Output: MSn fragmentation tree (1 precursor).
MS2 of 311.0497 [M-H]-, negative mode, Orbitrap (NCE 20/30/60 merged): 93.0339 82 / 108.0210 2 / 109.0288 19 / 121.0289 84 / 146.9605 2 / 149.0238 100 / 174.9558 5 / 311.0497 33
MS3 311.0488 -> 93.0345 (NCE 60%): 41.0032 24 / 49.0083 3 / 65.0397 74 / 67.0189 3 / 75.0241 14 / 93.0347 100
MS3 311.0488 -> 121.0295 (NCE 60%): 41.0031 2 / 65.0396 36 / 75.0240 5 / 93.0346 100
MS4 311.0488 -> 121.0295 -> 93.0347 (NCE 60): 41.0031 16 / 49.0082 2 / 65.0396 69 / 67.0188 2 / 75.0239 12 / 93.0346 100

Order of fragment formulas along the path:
C16H11N2O3S- -(C10H6N2O2S)-> C6H5O-
C16H11N2O3S- -(C9H6N2OS)-> C7H5O2- -(CO)-> C6H5O-
{"formula": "C16H12N2O3S", "smiles": "O=C(Nc1ccc2ncsc2c1)C1COc2ccccc2O1"}
